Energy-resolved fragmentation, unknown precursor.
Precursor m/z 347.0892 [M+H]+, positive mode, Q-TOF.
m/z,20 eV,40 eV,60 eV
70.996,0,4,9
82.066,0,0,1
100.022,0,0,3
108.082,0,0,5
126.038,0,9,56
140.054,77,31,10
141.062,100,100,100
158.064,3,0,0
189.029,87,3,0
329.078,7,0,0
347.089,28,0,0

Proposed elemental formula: C17H18N2O2S2
Any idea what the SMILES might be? c1(CS(=O)Cc2csc(C(C)C)n2)cc(-c2ccccc2)no1
Annotated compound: 3-phenyl-5-({[2-(propan-2-yl)-1,3-thiazol-4-yl]methanesulfinyl}methyl)-1,2-oxazole
